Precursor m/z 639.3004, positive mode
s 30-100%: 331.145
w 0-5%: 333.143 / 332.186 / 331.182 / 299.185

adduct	[2M+Na]+
formula	C16H24N2O2S
instrument	Bruker timsTOF Pro 2
collision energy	40 eV
ccs	256.2
